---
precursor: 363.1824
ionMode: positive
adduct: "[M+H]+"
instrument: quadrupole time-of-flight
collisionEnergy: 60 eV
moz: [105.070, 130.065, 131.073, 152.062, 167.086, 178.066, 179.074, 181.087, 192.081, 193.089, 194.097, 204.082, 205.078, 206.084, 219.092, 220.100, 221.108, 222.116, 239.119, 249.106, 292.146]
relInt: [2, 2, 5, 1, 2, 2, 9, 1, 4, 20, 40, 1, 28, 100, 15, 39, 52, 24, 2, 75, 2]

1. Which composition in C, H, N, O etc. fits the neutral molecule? C21H22N4O2
2. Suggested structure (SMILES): Cc1ccc(C)c(-n2cnc3cc(C(=O)N4CCNC(=O)C4C)ccc32)c1
